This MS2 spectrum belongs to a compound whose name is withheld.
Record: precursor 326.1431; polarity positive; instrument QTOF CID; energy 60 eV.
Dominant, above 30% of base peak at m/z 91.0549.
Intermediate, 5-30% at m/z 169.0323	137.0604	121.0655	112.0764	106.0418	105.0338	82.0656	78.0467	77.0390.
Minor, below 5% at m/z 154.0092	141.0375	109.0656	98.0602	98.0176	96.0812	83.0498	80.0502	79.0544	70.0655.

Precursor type [M+H]+; M(neutral) = 326.1431 - 1.0073 = 325.1358 Da.
With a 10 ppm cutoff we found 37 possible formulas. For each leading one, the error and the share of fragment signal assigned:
C15H21FN3O2P +0.9 ppm, 98%
C14H17F2N5O2 +2.4 ppm, 98%
C16H23NO4S +3.2 ppm, 99%
While C16H23NO4S and C14H17F2N5O2 explain an equal share of the peaks, the assignment goes to C16H23NO4S (+3.2 ppm, RDBE 6).
How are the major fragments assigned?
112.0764 C6H10NO+, loss of C10H14O3S
106.0418 C7H6O+, loss of C9H18NO3S
105.0338 C7H5O+, loss of C9H19NO3S
91.0549 C7H7+, loss of C9H17NO4S
82.0656 C5H8N+, loss of C11H16O4S
78.0467 C6H6+, loss of C10H18NO4S
77.0390 C6H5+, loss of C10H19NO4S; phenyl
Fragment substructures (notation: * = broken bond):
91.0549 *c1ccc(*)c(C)c1
Our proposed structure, COc1ccc(S(=O)(=O)N(CC2CCOC2)C2CC2)cc1C, matches the formula C16H23NO4S.
